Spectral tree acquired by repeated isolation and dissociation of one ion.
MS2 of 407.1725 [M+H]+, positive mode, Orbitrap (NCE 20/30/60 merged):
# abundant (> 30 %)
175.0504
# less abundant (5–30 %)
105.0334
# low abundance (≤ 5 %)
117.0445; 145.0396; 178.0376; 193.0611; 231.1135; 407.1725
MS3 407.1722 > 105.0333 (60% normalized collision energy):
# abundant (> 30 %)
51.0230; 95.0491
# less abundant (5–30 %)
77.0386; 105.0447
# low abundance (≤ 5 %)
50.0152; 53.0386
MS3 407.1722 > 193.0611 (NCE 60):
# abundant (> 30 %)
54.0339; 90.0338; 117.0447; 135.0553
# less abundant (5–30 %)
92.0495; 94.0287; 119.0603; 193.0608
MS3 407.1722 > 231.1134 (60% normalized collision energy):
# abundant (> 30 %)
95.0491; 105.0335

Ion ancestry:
C22H23N4O4+ -(C15H18N4O3)-> C7H5O+
C22H23N4O4+ -(C9H8N2O2)-> C13H15N2O2+
Question: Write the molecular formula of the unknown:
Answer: C22H22N4O4
Question: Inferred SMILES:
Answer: COc1ccnc2[nH]cc(C(=O)C(=O)N3CCN(C(=O)c4ccccc4)CC3C)c12
